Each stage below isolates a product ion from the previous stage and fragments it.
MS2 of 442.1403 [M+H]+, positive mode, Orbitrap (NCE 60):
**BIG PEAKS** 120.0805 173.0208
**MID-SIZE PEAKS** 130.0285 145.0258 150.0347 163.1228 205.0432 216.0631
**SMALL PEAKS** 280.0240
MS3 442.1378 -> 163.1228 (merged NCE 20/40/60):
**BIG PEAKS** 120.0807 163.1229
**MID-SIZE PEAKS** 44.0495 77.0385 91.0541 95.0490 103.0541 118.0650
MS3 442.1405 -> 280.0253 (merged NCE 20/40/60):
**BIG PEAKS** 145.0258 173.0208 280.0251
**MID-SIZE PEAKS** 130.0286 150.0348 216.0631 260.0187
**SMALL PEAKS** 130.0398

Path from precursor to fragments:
C20H23F3N3O3S+ -(C10H8F3NO3S)-> C10H15N2+
C20H23F3N3O3S+ -(C10H14N2)-> C10H9F3NO3S+
FORMULA: C20H22F3N3O3S
SMILES: O=C(NCCS(=O)(=O)N1CCN(c2ccccc2)CC1)c1ccccc1C(F)(F)F
